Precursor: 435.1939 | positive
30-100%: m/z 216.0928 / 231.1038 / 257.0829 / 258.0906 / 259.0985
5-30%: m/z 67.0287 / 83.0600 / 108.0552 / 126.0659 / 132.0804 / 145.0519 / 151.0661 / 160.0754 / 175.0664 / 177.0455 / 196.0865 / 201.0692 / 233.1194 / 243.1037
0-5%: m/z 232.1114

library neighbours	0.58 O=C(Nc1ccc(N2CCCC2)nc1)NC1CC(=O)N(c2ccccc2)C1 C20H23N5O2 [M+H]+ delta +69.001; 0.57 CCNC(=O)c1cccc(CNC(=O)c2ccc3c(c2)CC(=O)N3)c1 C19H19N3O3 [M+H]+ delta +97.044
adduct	[M+H]+
neutral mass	434.1867
formula	C23H23FN6O2
class	Triazoles
smiles	CCc1ccc(NC(=O)Cn2nc3cc(C)nc(Nc4ccc(F)c(C)c4)n3c2=O)cc1
instrument	Orbitrap ID-X
collision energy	NCE 60%
